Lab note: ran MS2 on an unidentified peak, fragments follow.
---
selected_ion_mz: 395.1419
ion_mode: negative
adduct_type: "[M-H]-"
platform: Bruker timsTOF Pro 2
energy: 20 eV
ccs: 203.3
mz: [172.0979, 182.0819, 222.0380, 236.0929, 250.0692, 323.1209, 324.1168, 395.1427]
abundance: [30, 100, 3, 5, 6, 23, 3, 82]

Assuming [M-H]-, what neutral mass results? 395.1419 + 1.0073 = 396.1492 Da.
Elemental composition C19H22F2N2O5 (-1.3 ppm, RDBE 9), picked from 139 formulas within 10 ppm.
Peak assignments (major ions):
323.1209 C16H17F2N2O3-, loss of C3H4O2
250.0692 C13H10F2NO2-, loss of C6H11NO3
236.0929 C12H14NO4-, loss of C7H7F2NO
182.0819 C9H12NO3-, loss of C10H9F2NO2
172.0979 C8H14NO3-, loss of C11H7F2NO2
Give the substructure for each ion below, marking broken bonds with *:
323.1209 *N(C(=O)C1CC(=O)N(c2cc(F)cc(F)c2)C1)C1CCOCC1
182.0819 *C(=O)CCN(C(*)=O)C1CCOCC1
172.0979 *N(CCC(=O)O)C1CCOCC1
Formula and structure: C19H22F2N2O5; O=C(O)CCN(C(=O)C1CC(=O)N(c2cc(F)cc(F)c2)C1)C1CCOCC1
